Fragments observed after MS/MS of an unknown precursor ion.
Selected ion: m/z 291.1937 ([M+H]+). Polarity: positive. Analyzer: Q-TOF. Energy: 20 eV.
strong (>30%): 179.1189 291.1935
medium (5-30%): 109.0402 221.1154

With [M+H]+ as the ion type, we get M = 291.1937 - 1.0073 = 290.1864.
There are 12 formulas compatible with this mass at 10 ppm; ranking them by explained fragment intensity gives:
C11H23FN6O2 -0.8 ppm, 100%
C14H22N6O +3.2 ppm, 100%
C12H27N4O2P -2.5 ppm, 90%
C13H27ClN4O -3.2 ppm, 90%
C18H26O3 -6.1 ppm, 4%
Parsimony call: C14H22N6O (+3.2 ppm, RDBE 7) beats C11H23FN6O2, which covers the fragments equally but needs more heteroatom kinds.
Identify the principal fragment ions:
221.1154 C9H13N6O+, loss of C5H10
179.1189 C10H15N2O+, loss of C4H8N4
109.0402 C5H5N2O+, loss of C9H18N4
Which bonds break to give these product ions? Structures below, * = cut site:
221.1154 *n1nc(C(=O)N(C)Cc2nnc[nH]2)cc1C
179.1189 *C(=O)c1cc(C)n(C(CC)CC)n1
109.0402 *C(=O)c1cc(C)n(*)n1
Identified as CCC(CC)n1nc(C(=O)N(C)Cc2nnc[nH]2)cc1C (molecular formula C14H22N6O).
